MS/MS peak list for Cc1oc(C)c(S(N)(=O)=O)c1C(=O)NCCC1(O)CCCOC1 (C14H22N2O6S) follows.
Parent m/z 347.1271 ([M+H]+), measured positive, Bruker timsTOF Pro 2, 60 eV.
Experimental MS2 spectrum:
M/Z	Height	label
68.0501	23.8	C4H6N+
82.0652	26.9	C5H8N+
110.0609	100.0	C6H8NO+
111.0812	32.7	C7H11O+
137.0241	28.7
138.0320	48.0
139.0395	85.6	C7H7O3+
202.0168	43.2	C7H8NO4S+
